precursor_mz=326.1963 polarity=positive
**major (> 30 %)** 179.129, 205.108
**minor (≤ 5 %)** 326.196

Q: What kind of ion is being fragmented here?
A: [M+H]+
Q: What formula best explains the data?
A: C18H23N5O
Q: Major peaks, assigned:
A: 205.108 C10H13N4O+; 179.129 C9H15N4+
Q: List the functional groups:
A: urea, benzene ring, pyrrolidine, pyrimidine
Q: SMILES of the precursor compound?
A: C(NC(=O)Nc1ccc(C)cc1C)c1nccc(N2CCCC2)n1
Q: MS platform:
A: Orbitrap ID-X
Q: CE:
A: NCE 30%
